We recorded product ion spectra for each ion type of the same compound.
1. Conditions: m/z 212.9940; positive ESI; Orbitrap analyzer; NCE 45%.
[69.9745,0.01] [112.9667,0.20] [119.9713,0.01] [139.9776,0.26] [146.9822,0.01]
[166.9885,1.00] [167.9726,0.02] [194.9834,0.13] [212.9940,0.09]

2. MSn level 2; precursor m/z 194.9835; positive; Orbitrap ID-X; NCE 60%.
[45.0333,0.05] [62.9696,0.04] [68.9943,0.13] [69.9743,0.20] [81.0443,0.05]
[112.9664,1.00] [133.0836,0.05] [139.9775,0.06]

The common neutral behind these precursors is 211.9867 from 212.9940 as [M+H]+, 211.9868 from 194.9835 as [M+H-H2O]+.
Elemental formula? C5H3F3N2O2S
Major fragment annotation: from the [M+H]+ precursor, 194.9834 C5H2F3N2OS+; 166.9885 C4H2F3N2S+
In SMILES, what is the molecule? Nc1nc(C(=O)O)c(C(F)(F)F)s1
